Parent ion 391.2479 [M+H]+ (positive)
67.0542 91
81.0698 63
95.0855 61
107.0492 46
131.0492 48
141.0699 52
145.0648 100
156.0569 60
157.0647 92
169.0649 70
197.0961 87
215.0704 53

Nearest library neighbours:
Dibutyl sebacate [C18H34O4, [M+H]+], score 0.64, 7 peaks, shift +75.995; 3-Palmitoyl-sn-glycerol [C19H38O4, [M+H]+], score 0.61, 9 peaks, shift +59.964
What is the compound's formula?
C23H34O5
Is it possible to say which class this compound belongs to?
Benzenoids > Benzene and substituted derivatives > Phenoxyacetic acid derivatives
Suggested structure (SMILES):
CCCCCC(O)CCC1C(O)CC2Cc3c(cccc3OCC(=O)O)CC21
Which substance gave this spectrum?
Treprostinil
Instrument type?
Orbitrap ID-X
CE:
NCE 60
